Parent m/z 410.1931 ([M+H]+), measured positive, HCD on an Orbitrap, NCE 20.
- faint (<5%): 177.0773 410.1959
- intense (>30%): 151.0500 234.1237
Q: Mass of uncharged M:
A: 409.1862
Q: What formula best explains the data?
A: C20H23N7O3
Q: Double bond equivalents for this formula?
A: 13
Q: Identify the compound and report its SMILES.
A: Cn1cc(-c2cnc(OC3CCN(C(=O)c4cnn5c4OCCC5)CC3)nc2)cn1
